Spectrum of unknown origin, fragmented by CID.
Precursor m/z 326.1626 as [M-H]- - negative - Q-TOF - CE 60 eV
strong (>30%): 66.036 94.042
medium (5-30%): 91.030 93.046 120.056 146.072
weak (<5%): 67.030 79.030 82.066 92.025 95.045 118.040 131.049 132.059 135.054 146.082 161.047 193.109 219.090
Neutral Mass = 327.1695
Precursor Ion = C17H20N5O2-
Fragments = 146.072 C8H8N3-; 94.042 C4H4N3-; 93.046 C5H5N2-; 91.030 C5H3N2-; 66.036 C4H4N-
Formula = C17H21N5O2
Rdbe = 10
Groups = amide, pyrimidine
Smiles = O=C(NC1CCOCC1Nc1ccncn1)c1cccn1C1CC1
